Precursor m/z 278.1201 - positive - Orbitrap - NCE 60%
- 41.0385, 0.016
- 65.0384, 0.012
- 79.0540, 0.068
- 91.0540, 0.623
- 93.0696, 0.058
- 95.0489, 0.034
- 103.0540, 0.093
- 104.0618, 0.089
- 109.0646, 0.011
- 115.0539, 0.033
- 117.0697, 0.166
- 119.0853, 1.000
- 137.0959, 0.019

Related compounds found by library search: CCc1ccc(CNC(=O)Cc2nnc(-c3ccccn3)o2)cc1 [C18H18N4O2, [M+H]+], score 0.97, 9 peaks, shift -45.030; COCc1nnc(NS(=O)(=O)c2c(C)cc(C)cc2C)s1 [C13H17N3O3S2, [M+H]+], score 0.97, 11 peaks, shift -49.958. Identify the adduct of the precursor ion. [M+H]+. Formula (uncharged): C15H19NO2S. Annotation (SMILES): O=S(=O)(c1c(C)cc(C)cc1C)n1cc(C)cc1C.
